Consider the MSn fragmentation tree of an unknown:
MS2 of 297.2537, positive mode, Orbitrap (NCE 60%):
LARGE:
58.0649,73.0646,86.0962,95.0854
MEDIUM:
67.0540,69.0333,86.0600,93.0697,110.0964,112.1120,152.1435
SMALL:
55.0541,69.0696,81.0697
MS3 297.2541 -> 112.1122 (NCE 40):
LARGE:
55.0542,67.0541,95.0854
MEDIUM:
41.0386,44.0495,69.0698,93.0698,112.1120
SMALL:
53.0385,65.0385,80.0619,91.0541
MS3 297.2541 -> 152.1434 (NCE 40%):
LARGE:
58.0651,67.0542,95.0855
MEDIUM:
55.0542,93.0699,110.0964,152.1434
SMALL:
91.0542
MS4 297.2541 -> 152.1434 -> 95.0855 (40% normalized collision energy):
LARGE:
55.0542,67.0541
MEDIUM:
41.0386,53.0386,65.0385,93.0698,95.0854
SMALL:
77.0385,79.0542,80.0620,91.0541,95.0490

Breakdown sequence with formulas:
C17H33N2O2+ -(C10H19NO2)-> C7H14N+
C17H33N2O2+ -(C7H15NO2)-> C10H18N+ -(C3H7N)-> C7H11+
1. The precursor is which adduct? [M+H]+
2. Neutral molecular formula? C17H32N2O2
3. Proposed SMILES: COC(C)(C)C(=O)NCC1(N2CCCCC2)CCCCC1
